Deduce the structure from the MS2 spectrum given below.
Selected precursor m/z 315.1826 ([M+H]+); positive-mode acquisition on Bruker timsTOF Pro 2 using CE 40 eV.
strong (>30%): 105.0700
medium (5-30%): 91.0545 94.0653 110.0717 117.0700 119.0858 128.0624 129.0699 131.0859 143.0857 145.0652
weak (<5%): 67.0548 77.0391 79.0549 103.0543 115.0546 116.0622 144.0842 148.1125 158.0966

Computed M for [M+H]+: 315.1826 - 1.0073 = 314.1753
We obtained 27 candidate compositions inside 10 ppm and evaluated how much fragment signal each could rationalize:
C10H22N10S +1.2 ppm, 92%
C17H22N4O2 +3.3 ppm, 97%
C12H20F2N8 -8.2 ppm, 94%
C10H19FN10O +8.2 ppm, 97%
C22H22N2 -9.5 ppm, 92%
Candidate C17H22N4O2 preferred (+3.3 ppm, RDBE 9); candidates such as C10H19FN10O achieve the same coverage only with more heteroatom kinds.
Taking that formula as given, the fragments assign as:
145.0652 C10H9O+, loss of C7H14N4O
131.0859 C10H11+, loss of C7H12N4O2
129.0699 C10H9+, loss of C7H14N4O2
128.0624 C10H8+, loss of C7H15N4O2
119.0858 C9H11+, loss of C8H12N4O2
117.0700 C9H9+, loss of C8H14N4O2
110.0717 C5H8N3+, loss of C12H15NO2
105.0700 C8H9+, loss of C9H14N4O2
91.0545 C7H7+, loss of C10H16N4O2; benzyl/tropylium
Hit: 2-(4-cyclopropyl-1H-1,2,3-triazol-1-yl)-N-[1-hydroxy-3-(2-methylphenyl)propan-2-yl]acetamide, C17H22N4O2, Cc1ccccc1CC(CO)NC(=O)Cn1cc(C2CC2)nn1
